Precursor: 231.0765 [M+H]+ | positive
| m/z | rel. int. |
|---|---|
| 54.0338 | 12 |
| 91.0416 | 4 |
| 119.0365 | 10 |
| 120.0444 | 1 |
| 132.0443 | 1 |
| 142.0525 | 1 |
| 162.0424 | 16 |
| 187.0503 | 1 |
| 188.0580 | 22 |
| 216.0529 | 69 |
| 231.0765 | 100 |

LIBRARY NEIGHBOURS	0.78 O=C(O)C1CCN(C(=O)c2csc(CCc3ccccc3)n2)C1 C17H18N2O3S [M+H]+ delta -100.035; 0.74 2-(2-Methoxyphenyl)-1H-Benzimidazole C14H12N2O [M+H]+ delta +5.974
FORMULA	C12H10N2O3
FRAGMENTS	216.0529 C11H8N2O3+; 188.0580 C10H8N2O2+
NEUTRAL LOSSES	CH3 (a methyl radical) to 216.0529
SMILES	COc1ccccc1-c1ncc(C(=O)O)cn1
INSTRUMENT	Orbitrap ID-X
COLLISION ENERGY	stepped or merged NCE 20/45/60
